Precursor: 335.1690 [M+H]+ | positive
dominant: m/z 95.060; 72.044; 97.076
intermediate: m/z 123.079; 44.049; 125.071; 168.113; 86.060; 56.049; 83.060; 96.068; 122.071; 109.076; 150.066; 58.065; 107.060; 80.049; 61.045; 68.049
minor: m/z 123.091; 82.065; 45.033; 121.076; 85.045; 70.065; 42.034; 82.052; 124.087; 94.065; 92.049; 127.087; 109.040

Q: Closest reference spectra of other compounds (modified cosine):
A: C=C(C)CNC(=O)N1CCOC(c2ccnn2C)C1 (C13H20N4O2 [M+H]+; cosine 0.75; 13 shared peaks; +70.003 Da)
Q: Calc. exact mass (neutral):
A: 334.1617
Q: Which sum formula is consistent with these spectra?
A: C14H21F3N4O2
Q: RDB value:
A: 5
Q: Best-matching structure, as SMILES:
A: CC(C)C(NC(=O)N1CCOC(c2ccnn2C)C1)C(F)(F)F
Q: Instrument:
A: Orbitrap ID-X
Q: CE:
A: NCE 60
